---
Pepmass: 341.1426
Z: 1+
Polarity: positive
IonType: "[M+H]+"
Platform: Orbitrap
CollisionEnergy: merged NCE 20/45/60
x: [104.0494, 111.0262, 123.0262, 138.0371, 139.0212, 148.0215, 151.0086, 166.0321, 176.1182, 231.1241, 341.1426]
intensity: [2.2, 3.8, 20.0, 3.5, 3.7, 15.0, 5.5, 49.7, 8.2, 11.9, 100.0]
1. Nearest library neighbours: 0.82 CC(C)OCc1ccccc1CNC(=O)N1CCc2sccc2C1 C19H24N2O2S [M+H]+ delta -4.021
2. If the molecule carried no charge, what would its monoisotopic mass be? 340.1358
3. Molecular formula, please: C18H20N4OS
4. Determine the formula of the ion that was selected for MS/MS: C18H21N4OS+
5. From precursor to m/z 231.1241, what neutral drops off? C6H6S
6. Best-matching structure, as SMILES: CC(C)(C)c1cn2nc(C(=O)N3CCc4sccc4C3)ccc2n1
